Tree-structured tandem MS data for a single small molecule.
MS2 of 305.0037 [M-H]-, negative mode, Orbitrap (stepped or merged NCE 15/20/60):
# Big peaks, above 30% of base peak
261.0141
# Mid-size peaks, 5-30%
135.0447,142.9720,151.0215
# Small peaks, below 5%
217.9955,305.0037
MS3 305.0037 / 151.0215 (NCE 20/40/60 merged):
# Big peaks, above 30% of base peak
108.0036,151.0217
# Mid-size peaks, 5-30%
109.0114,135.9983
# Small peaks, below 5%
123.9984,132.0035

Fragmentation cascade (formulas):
C15H10ClO3S-, minus C7H3ClO2 gives C8H7OS-
FORMULA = C15H11ClO3S
SMILES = CC(=O)c1ccc(Sc2ccc(Cl)cc2C(=O)O)cc1
